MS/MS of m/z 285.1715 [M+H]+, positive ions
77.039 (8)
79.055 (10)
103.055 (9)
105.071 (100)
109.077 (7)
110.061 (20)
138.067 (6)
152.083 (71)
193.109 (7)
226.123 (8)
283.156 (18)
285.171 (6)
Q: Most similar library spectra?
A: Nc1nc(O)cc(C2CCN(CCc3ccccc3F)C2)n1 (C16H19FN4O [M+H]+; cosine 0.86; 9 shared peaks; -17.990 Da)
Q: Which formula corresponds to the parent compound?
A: C16H20N4O
Q: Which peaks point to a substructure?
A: 77.039 = phenyl
Q: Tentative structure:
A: Nc1nc(O)cc(C2CCN(CCc3ccccc3)C2)n1
Q: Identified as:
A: 2-amino-6-[1-(2-phenylethyl)pyrrolidin-3-yl]pyrimidin-4-ol
Q: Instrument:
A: Bruker timsTOF Pro 2
Q: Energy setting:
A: 40 eV
Q: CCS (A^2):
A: 162.5
